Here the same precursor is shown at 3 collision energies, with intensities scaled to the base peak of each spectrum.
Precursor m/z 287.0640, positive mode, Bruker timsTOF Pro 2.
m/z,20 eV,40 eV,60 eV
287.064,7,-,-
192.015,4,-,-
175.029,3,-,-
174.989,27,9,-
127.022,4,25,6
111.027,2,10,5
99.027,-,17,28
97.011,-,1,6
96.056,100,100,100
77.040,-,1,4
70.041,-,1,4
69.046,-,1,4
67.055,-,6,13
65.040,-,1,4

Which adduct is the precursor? [M+H]+. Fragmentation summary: 174.989 C6H7O2S2+; 111.027 C6H7S+; 99.027 C5H7S+; 96.056 C4H6N3+. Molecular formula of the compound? C10H14N4O2S2. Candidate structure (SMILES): Cc1cc(S(=O)(=O)NC(C)c2nc[nH]n2)sc1C. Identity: 4,5-dimethyl-N-[1-(1H-1,2,4-triazol-3-yl)ethyl]thiophene-2-sulfonamide.
